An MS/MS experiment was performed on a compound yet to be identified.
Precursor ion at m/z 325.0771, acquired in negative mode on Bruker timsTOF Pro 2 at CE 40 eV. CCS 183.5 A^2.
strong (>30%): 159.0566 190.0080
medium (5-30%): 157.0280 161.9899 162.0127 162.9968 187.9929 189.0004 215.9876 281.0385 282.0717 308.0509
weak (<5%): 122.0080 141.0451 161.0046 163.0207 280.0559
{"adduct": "[M-H]-", "formula": "C16H14N4O2S", "groups": "amide; benzene ring; thiazole", "smiles": "Cc1ccccc1C(=O)Nc1nc(-c2c[nH]c(C(N)=O)c2)cs1"}
